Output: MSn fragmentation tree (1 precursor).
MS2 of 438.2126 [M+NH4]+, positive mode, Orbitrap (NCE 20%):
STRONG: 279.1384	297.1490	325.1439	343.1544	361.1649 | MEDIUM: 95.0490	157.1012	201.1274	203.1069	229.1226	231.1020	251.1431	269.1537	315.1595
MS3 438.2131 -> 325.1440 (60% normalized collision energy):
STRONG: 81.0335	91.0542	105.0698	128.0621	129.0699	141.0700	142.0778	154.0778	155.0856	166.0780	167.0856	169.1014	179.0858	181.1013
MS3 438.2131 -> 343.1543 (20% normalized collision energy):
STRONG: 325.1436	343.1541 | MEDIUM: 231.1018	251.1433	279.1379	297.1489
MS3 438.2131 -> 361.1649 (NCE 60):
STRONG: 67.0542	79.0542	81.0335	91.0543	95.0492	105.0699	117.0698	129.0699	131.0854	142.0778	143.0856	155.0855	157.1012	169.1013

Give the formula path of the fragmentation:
C22H32NO8+ -(C2H11NO4)-> C20H21O4+
C22H32NO8+ -(C2H9NO3)-> C20H23O5+
C22H32NO8+ -(C2H7NO2)-> C20H25O6+
formula: C22H28O8
name: Teumarin
smiles: CC(=O)OCC12C(O)CC(C)C3(CC(c4ccoc4)OC3=O)C1CC(O)CC21CO1
main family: Lamiaceae
